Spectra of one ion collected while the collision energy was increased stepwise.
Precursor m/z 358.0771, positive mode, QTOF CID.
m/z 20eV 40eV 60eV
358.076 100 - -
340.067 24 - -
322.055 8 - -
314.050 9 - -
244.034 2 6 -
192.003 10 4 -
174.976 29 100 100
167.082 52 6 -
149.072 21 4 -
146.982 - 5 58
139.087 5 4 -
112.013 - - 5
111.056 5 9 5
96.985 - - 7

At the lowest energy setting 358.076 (C15H15ClF2N3O3+) is the base peak; at the highest, 174.976 (C7H2ClF2O+) is.
Which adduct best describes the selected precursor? [M+H]+. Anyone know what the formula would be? C15H14ClF2N3O3. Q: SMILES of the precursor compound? Cn1cc(OC2COCC2NC(=O)c2cc(F)c(Cl)cc2F)cn1. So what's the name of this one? 4-chloro-2,5-difluoro-N-[(3S,4S)-4-[(1-methyl-1H-pyrazol-4-yl)oxy]oxolan-3-yl]benzamide.
